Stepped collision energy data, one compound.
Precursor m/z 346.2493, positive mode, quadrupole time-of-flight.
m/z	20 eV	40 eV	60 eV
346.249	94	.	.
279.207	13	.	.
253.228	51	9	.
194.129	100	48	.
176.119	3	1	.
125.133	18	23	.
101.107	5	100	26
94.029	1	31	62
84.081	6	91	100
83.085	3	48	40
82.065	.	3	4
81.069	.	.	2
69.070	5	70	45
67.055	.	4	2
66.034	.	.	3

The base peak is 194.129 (C10H16N3O+) when the collision energy is low and 84.081 (C5H10N+) when it is high.
{"adduct": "[M+H]+", "fragments": "279.207 C16H27N2O2+, 253.228 C15H29N2O+, 194.129 C10H16N3O+, 125.133 C9H17+, 101.107 C5H13N2+, 94.029 C5H4NO+, 84.081 C5H10N+, 83.085 C6H11+", "formula": "C20H31N3O2", "smiles": "CC(C)C1CCC(C(=O)N2CCC(NC(=O)c3ccc[nH]3)CC2)CC1"}
